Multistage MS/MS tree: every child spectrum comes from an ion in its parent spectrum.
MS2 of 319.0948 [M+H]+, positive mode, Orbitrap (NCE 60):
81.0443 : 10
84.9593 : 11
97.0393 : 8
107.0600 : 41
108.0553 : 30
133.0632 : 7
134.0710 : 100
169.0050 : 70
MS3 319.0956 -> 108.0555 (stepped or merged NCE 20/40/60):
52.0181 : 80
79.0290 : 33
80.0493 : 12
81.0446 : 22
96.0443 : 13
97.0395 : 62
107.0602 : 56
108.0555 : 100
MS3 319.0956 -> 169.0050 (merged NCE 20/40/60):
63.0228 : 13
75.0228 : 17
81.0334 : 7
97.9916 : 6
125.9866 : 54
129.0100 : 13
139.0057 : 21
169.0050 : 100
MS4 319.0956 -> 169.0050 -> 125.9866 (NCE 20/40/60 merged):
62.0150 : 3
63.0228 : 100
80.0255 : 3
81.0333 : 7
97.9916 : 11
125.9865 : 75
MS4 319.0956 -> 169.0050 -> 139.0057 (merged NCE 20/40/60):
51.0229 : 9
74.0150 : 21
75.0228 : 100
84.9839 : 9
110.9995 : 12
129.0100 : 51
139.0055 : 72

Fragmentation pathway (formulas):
C15H16ClN4O2+ -(C10H10ClNO2)-> C5H6N3+
C15H16ClN4O2+ -(C7H10N4)-> C8H6ClO2+ -(C2H3O)-> C6H3ClO+
Which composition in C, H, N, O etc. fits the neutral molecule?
C15H15ClN4O2
What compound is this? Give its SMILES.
COc1ccc(Cl)cc1C(=O)NC1CN(c2cnccn2)C1
